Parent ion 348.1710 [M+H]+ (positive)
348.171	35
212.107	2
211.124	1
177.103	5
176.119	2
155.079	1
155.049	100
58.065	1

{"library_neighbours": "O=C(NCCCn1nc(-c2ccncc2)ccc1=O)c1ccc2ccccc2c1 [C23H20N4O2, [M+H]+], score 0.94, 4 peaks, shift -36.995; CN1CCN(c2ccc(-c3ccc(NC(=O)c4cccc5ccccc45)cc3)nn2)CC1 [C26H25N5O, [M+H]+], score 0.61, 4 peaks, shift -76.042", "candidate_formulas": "C21H21N3O2 (+1.0 ppm), C18H22FN3O3 (-2.3 ppm), C10H24ClF2N7O2 (-3.1 ppm), C11H27FN3O6P (+4.5 ppm), C11H28ClFN5O2P (-4.6 ppm); 26 CHNOPSFCl formulas within 5 ppm", "formula": "C21H21N3O2", "fragments": "177.103 C10H13N2O+, 155.049 C11H7O+", "groups": "amide, benzene ring, pyridine", "smiles": "c1cc(C(=O)NCCCNC(=O)c2ccc(C)nc2)c2ccccc2c1", "instrument": "Orbitrap ID-X", "collision_energy": "NCE 20"}
